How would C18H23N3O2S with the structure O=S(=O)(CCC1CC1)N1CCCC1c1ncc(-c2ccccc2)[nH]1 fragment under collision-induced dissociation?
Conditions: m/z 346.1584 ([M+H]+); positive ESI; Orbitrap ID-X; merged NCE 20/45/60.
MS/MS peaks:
strong (>30%): 346.158 [C18H24N3O2S+] 197.107 [C13H13N2+] 184.099 [C12H12N2+] 145.076 [C9H9N2+] 183.091 [C12H11N2+] 118.065 158.083 [C10H10N2+]
medium (5-30%): 185.107 [C12H13N2+] 70.065 [C4H8N+] 69.070 [C5H9+] 206.048 195.092 [C13H11N2+] 170.084 [C11H10N2+] 182.083 [C12H10N2+] 91.054 172.027
